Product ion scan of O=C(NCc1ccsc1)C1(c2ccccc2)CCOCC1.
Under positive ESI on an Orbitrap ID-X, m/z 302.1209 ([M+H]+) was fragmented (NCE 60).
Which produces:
46.9949 (7) 61.0104 (6) 62.0182 (27) 79.0209 (6) 83.0488 (5)(C5H7O+)
91.0539 (60)(C7H7+) 97.0103 (100)(C5H5S+) 103.0539 (13)(C8H7+) 105.0695 (28)(C8H9+) 117.0696 (25)(C9H9+)
128.0617 (11)(C10H8+) 131.0853 (45)(C10H11+) 143.0853 (17)(C11H11+) 161.0959 (4)(C11H13O+)
